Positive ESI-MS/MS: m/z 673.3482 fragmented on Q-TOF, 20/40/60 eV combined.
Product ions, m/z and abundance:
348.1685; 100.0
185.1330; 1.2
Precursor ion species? [2M+Na]+. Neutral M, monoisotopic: 325.1790. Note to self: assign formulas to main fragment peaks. 348.1685 C19H23N3NaO2+. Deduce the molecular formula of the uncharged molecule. C19H23N3O2. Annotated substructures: amide, benzene ring. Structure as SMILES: CC(NC(=O)C1(Cc2ccccc2)CC2CCC1C2)c1ncon1.
